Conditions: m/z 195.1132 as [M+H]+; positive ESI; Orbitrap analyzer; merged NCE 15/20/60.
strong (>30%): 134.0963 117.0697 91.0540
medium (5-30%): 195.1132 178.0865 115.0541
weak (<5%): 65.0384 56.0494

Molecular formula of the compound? C10H14N2O2
Structure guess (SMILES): NC(=O)OCC(N)Cc1ccccc1
Exam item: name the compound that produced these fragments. Solriamfetol
